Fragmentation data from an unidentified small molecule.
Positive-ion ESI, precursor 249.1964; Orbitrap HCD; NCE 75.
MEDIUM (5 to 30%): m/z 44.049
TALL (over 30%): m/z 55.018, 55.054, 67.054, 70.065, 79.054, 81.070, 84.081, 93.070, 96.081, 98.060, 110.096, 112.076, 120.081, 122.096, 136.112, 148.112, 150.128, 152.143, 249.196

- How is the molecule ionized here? [M+H]+
- Elemental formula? C15H24N2O
- Structure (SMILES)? O=C1CCCC2C3CCCN4CCCC(CN12)C34
- What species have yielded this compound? Sophora flavescens, Sophora alopecuroides and 16 more
